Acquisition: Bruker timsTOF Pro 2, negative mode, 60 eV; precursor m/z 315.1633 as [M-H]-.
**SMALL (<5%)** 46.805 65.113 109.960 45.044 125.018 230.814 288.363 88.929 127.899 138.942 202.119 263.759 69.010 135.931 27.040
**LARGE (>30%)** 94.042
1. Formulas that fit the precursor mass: C16H28O4S (-0.8 ppm), C17H21FN4O (+2.0 ppm), C18H30Cl2 (-5.9 ppm); 25 CHNOPSFCl formulas within 10 ppm
2. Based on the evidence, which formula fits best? C17H21FN4O
3. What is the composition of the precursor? C17H20FN4O-
4. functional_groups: amide; benzene ring; aryl fluoride
5. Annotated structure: CC(NC(=O)C1(c2ccc(F)cc2)CCCCC1)c1nc[nH]n1
